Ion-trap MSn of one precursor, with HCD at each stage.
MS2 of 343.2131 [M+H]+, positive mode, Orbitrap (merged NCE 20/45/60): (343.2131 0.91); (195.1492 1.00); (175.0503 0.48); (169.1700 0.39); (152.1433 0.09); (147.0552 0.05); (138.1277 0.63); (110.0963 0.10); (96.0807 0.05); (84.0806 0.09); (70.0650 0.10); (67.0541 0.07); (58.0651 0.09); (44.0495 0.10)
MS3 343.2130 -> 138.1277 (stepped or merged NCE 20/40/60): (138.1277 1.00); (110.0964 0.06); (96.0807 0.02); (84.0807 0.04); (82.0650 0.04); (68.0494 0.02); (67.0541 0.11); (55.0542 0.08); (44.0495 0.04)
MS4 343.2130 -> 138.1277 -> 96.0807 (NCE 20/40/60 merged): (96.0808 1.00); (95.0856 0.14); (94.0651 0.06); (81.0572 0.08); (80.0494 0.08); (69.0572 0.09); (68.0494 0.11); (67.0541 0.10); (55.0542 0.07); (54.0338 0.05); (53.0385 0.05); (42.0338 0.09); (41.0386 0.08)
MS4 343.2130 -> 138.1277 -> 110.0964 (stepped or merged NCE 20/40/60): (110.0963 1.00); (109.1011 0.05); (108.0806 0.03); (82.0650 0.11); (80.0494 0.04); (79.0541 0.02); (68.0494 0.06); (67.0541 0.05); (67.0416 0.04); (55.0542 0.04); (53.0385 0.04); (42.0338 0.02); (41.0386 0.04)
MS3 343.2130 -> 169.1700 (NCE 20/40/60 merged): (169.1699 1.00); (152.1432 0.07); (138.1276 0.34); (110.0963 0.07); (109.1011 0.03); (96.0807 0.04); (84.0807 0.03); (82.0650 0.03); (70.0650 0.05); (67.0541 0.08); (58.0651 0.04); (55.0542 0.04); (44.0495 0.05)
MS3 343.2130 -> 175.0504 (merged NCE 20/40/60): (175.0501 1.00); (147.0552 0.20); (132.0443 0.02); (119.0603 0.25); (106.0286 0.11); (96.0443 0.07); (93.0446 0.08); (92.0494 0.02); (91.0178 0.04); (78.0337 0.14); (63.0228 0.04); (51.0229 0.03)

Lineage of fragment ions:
C19H27N4O2+ -(C10H11N3O2)-> C9H16N+ -(C3H6)-> C6H10N+
C19H27N4O2+ -(C10H11N3O2)-> C9H16N+ -(C2H4)-> C7H12N+
C19H27N4O2+ -(C9H6N2O2)-> C10H21N2+
C19H27N4O2+ -(C10H20N2)-> C9H7N2O2+
{"formula": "C19H26N4O2", "smiles": "Cc1nc2c(NC(=O)N3CCCC4(CCN(C)CC4)C3)cccc2o1"}
